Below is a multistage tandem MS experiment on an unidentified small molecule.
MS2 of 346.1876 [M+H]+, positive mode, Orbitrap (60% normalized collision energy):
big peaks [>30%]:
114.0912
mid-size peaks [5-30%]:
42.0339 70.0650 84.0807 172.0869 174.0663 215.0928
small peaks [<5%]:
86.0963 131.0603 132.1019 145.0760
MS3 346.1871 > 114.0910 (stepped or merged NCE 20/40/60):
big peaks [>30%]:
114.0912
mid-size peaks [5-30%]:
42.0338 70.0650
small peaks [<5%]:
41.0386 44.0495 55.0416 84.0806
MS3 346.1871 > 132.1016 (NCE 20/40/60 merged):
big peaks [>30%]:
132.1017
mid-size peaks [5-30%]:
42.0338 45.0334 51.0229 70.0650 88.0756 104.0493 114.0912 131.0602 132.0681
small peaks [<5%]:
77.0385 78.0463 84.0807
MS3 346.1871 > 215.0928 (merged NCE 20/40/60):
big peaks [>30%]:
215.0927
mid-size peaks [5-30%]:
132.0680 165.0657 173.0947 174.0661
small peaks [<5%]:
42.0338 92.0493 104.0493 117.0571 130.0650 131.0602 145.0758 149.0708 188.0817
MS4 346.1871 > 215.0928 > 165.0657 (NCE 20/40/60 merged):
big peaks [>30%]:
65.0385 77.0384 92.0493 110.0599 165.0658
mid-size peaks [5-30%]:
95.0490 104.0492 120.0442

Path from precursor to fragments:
C17H24N5O3+ -(C11H12N4O2)-> C6H12NO+
C17H24N5O3+ -(C11H10N4O)-> C6H14NO2+
C17H24N5O3+ -(C6H13NO2)-> C11H11N4O+
1. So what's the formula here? C17H23N5O3
2. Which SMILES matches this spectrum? Cn1cc(-c2cc(CNC(=O)OCCN3CCOCC3)ccn2)cn1
